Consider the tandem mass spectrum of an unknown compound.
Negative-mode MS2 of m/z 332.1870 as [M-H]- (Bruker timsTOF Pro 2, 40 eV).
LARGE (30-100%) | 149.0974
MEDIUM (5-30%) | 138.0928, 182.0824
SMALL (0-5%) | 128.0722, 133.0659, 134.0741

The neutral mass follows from [M-H]- as 332.1870 + 1.0073 = 333.1943 Da.
formula_candidates=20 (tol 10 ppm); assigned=C19H27NO4; error=+0.8 ppm; rdbe=7
Can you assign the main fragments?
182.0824 C9H12NO3-, loss of C10H14O
149.0974 C10H13O-, loss of C9H13NO3
138.0928 C8H12NO-, loss of C11H14O3
134.0741 C9H10O-, loss of C10H16NO3
128.0722 C6H10NO2-, loss of C13H16O2
Proposed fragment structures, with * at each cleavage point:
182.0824 *CCC(=O)N1CCC(C(=O)O)CC1
149.0974 *Oc1ccc(C(C)(C)C)cc1
138.0928 *CCC(=O)N1CCC(*)CC1
128.0722 *N1CCC(C(=O)O)CC1
So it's CC(C)(C)c1ccc(OCCC(=O)N2CCC(C(=O)O)CC2)cc1, which fits C19H27NO4.
